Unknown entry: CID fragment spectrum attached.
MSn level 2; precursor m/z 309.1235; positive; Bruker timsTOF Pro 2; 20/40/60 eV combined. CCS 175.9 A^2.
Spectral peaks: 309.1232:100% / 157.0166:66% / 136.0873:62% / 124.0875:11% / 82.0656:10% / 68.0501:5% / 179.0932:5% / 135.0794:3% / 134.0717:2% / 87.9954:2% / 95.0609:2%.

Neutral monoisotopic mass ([M+H]+): 309.1235 - 1.0073 = 308.1162 Da
Of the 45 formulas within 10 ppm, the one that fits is C13H17ClN6O (+3.2 ppm, RDBE 8).
Breaking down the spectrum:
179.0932 C8H11N4O+, loss of C5H7ClN2
157.0166 C6H6ClN2O+, loss of C7H12N4
136.0873 C7H10N3+, loss of C6H8ClN3O
124.0875 C6H10N3+, loss of C7H8ClN3O
Identified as Cc1c(Cl)c(C(=O)NCc2nnc(C3CC3)n2C)nn1C (molecular formula C13H17ClN6O).
